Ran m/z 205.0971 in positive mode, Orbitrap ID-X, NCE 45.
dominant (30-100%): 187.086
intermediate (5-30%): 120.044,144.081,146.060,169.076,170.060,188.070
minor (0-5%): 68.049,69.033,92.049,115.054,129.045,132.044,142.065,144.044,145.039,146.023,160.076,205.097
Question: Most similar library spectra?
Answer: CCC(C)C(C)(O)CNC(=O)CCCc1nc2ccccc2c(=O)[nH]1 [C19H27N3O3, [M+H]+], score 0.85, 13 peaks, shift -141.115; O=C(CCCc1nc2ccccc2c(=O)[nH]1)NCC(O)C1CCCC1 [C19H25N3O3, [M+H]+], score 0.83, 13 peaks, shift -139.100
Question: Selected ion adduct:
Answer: [M+H]+
Question: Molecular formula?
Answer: C11H12N2O2
Question: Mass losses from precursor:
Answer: H3N (ammonia) to 188.070, H2O (water) to 187.086, H4O2 (two waters) to 169.076
Question: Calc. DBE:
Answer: 7
Question: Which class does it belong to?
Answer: Organoheterocyclic compounds / Diazanaphthalenes
Question: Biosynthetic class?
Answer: Alkaloids; Anthranilic acid alkaloids; Quinazoline alkaloids
Question: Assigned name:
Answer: Pegamine
Question: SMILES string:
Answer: OCCCc1nc(O)c2ccccc2n1
